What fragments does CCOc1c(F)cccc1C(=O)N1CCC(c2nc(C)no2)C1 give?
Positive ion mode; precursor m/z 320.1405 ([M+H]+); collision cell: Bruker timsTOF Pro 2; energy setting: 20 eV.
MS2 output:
{"m_z": [320.1415,167.0511,149.0406,139.0566,139.0201],
 "y": [16,100,3,24,10],
 "ion": ["C16H19FN3O3+","C9H8FO2+","C9H6FO+","C8H8FO+","C7H4FO2+"]}
CCS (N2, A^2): 169.3
